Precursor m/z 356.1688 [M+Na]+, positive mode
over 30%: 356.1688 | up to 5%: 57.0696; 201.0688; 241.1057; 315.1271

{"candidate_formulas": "C16H23N5O3 (-1.5 ppm), C10H24N9O2P (+1.6 ppm), C15H27NO7 (+2.5 ppm), C16H26ClF2N3 (+3.7 ppm); 13 CHNOPSFCl formulas within 5 ppm", "formula": "C16H23N5O3", "groups": "amide; methoxy; pyrazole; pyrimidine", "smiles": "N(CCOC)C(=O)Cn1c(-n2nc(C)cc2C)nc(CC)cc1=O", "instrument": "Orbitrap ID-X", "collision_energy": "NCE 20/45/60 merged"}
